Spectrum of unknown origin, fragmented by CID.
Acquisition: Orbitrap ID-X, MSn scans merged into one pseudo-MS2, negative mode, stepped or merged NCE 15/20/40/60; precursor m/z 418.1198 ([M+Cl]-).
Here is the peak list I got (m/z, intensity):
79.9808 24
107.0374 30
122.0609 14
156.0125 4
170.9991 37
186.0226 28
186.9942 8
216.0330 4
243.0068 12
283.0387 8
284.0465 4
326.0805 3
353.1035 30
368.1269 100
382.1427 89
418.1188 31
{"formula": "C17H25N3O5S", "smiles": "C=CCN1CCCC1CNC(=O)c1cc(S(N)(=O)=O)cc(OC)c1OC", "name": "Veralipride"}
